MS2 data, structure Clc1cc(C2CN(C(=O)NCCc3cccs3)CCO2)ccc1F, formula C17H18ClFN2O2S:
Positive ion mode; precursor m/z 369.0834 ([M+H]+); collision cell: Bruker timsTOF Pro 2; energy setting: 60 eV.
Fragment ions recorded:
No.	MZ	Rel. Int. [%]	annotation
1	101.0396	29
2	111.0271	59
3	121.0456	23	C8H6F+
4	135.0502	37
5	136.0571	36	C8H7FN+
6	137.0645	74
7	143.0067	80
8	146.0534	40	C10H7F+
9	148.0569	100	C9H7FN+
10	156.0103	24
11	162.0721	23	C10H9FN+
12	171.0255	60
CCS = 184.5
